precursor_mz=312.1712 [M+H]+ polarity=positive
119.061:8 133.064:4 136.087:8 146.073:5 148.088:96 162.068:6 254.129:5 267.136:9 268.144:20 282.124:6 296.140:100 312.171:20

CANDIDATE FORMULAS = C9H23FN7O2P (+1.4 ppm), C18H21N3O2 (+1.8 ppm), C16H26NO3P (-3.6 ppm), C15H25N3O2S (-9.1 ppm); 26 CHNOPSFCl formulas within 10 ppm
FORMULA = C18H21N3O2
FRAGMENTS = 296.140 C17H18N3O2+; 282.124 C16H16N3O2+; 268.144 C16H18N3O+; 254.129 C15H16N3O+; 148.088 C8H10N3+; 146.073 C8H8N3+; 136.087 C7H10N3+; 119.061 C7H7N2+
GROUPS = methoxy, benzene ring, pyrimidine
SMILES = c12cc(OC)c(OC)cc1CCN(c1ccnc(C3CC3)n1)C2
INSTRUMENT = Bruker timsTOF Pro 2
COLLISION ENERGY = 40 eV
CCS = 180.5
